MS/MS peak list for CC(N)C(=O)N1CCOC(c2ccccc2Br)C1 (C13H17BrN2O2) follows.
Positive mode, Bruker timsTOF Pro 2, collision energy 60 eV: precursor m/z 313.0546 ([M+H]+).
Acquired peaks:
major: 118.066, 119.073, 130.066. moderate: 90.048, 104.062, 130.075, 144.078.
